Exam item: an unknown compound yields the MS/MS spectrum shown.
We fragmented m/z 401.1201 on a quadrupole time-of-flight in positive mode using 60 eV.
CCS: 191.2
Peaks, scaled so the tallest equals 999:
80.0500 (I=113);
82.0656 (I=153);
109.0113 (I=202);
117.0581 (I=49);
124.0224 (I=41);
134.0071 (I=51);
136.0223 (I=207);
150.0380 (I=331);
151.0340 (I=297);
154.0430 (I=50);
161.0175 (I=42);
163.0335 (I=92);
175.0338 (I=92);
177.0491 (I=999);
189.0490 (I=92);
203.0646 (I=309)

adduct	[M+H]+
formula	C20H21ClN4OS
smiles	Cc1cccc(Cl)c1NC(=O)CN1CCN(c2nc3ccccc3s2)CC1
